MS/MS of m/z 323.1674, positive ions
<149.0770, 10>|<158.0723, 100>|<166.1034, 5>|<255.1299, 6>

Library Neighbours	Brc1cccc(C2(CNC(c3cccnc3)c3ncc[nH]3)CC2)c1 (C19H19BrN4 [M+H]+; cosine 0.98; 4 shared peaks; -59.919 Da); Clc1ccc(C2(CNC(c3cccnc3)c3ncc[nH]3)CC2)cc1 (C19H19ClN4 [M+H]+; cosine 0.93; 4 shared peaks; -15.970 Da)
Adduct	[M+H]+
Neutral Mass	322.1594
Formula	C19H19FN4
Smiles	Fc1cccc(C2(CNC(c3cccnc3)c3ncc[nH]3)CC2)c1
Instrument	Bruker timsTOF Pro 2
Collision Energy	20 eV
Ccs	177.2
